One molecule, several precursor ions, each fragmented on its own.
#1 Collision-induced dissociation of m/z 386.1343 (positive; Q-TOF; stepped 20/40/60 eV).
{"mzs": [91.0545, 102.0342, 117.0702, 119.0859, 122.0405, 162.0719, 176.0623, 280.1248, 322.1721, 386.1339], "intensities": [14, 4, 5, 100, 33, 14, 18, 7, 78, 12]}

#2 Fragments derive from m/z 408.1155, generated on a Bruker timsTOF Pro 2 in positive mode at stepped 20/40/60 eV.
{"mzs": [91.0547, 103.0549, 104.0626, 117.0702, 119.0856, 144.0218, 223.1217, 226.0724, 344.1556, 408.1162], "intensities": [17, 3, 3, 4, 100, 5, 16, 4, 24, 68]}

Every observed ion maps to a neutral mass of 385.1270 from 386.1343 as [M+H]+; 385.1263 from 408.1155 as [M+Na]+.
Question: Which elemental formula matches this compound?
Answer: C20H20FN3O2S
Question: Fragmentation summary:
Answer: from the [M+Na]+ precursor, 119.0856 C9H11+; 117.0702 C9H9+; 91.0547 C7H7+
Question: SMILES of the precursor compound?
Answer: Cc1ccc(C)c(CS(=O)(=O)c2nnc(-c3ccccc3F)n2C2CC2)c1
